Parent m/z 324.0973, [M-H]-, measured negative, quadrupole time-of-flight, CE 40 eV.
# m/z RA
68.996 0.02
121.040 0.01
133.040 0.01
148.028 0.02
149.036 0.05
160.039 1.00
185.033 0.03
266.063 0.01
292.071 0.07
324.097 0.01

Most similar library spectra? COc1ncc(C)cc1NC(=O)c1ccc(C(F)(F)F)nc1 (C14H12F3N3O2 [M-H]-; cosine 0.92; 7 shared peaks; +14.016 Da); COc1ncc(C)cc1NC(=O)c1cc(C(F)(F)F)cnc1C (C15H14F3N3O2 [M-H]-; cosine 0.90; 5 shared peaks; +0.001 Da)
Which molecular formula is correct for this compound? C15H14F3N3O2
Which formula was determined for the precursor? C15H13F3N3O2-
Q: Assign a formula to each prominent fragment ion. 292.071 C14H9F3N3O-; 160.039 C7H5F3N-; 149.036 C7H5N2O2-
What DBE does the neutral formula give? 9
Connectivity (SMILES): c1(C(=O)Nc2cc(C)cnc2OC)ccc(C(F)(F)F)nc1C
